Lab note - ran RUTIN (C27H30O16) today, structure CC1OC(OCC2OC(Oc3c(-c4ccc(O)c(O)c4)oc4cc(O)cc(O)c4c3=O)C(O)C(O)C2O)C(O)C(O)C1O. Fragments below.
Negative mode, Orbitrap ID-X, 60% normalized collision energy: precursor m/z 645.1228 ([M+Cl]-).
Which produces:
ProductMz    Height       ion
 107.0134      0.03   C6H3O2-
 121.0289      0.03   C7H5O2-
 151.0029      0.19   C7H3O4-
 163.0029      0.03   C8H3O4-
 169.0133      0.02   C7H5O5-
 178.9977      0.08
 227.0342      0.03
 243.0288      0.12
 245.0449      0.02
 254.0207      0.04
 255.0289      0.44  C14H7O5-
 271.0237      0.86
 272.0317      0.04  C14H8O6-
 283.0243      0.02  C15H7O6-
 300.0264      1.00
 301.0345      0.14  C15H9O7-
